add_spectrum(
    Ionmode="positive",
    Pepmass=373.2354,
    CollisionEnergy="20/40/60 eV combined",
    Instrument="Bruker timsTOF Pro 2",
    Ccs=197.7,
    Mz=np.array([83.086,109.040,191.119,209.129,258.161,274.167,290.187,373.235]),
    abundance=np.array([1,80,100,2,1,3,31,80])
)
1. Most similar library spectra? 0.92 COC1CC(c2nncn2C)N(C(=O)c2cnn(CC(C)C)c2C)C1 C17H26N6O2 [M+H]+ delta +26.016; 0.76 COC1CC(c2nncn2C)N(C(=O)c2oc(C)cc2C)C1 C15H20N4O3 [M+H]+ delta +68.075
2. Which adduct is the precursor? [M+H]+
3. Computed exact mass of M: 372.2274
4. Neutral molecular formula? C19H28N6O2
5. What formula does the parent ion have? C19H29N6O2+
6. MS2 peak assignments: 290.187 C16H24N3O2+, 191.119 C11H15N2O+, 109.040 C5H5N2O+
7. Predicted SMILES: COC1CC(c2nncn2C)N(C(=O)c2cc(C)n(C3CCCCC3)n2)C1
